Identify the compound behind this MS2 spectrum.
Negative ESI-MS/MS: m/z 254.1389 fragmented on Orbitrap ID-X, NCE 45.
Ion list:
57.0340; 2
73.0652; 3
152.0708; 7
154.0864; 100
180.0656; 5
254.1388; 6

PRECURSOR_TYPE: [M-H]-
MONOISOTOPIC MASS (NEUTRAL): 255.1471
Give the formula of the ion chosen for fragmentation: C13H20NO4-
What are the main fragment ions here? 180.0656 C9H10NO3-; 154.0864 C8H12NO2-; 152.0708 C8H10NO2-
Write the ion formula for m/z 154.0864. C8H12NO2-
Which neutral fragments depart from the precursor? C5H8O2 (a Boc group, as isobutene + CO2) to 154.0864
Which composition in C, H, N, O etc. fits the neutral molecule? C13H21NO4
How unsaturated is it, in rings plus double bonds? 4
Classification: Organic acids and derivatives / Carboxylic acids and derivatives
Which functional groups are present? carboxylic acid; carbamate; pyrrolidine
Write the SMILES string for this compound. C1CCC2C1CC(C(=O)O)N2C(=O)OC(C)(C)C
